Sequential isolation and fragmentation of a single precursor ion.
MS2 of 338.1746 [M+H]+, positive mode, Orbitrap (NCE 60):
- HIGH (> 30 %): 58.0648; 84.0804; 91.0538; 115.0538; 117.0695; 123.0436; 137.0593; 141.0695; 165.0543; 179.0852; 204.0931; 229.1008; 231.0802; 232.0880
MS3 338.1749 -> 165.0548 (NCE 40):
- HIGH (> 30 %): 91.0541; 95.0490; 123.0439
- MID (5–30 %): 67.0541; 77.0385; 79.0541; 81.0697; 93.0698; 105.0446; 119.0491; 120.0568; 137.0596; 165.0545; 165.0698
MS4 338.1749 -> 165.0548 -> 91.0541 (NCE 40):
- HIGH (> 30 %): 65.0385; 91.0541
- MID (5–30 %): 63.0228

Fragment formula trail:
C21H24NO3+ -(C12H15N)-> C9H9O3+ -(C2H2O3)-> C7H7+
Determine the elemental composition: C21H23NO3. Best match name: Olopatadine. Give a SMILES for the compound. CN(C)CCC=C1c2ccccc2COc2ccc(CC(=O)O)cc21.
